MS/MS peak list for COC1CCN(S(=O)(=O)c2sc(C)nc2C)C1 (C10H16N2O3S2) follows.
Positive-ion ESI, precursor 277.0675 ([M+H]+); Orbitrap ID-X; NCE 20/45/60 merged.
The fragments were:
 m/z (Th)  Relative       ion
   42.034        11    C2H4N+
   58.995         7
   70.065         8    C4H8N+
   70.995        30
   72.003        14
   73.011         8
  112.021        13   C5H6NS+
  113.029        21   C5H7NS+
  114.037        17   C5H8NS+
  164.037         9 C5H10NO3S+
  175.983         6 C5H6NO2S2+
  277.068       100 C10H17N2O3S2+
